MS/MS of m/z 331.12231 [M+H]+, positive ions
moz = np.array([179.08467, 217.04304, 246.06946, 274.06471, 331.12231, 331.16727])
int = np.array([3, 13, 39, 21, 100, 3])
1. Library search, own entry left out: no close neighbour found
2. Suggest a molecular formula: C16H18N4O2S
3. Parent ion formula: C16H19N4O2S+
4. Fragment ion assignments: 274.06471 C13H12N3O2S+; 246.06946 C12H12N3OS+; 217.04304 C11H9N2OS+
5. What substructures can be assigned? amide; thioether; benzene ring; imidazole
6. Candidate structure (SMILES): C=CCNC(=O)CNC(=O)c1cccc(-n2ccnc2SC)c1
7. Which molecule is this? 2-({3-[2-(methylsulfanyl)-1H-imidazol-1-yl]phenyl}formamido)-N-(prop-2-en-1-yl)acetamide
8. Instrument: Orbitrap ID-X
9. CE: NCE 20%
